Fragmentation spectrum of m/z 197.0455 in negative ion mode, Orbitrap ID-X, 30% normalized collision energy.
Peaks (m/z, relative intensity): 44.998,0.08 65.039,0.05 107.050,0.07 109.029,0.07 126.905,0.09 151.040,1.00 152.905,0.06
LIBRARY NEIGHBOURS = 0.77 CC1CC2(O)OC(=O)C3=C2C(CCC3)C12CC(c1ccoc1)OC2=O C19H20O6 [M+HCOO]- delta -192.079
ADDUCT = [M+HCOO]-
CANDIDATE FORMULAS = C8H8O3 (-0.3 ppm), C6H10F2S (+1.1 ppm)
FORMULA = C8H8O3
CLASS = Carbonyl compounds
SMILES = CC(=O)c1cc(O)cc(O)c1
NAME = 3',5'-Dihydroxyacetophenone
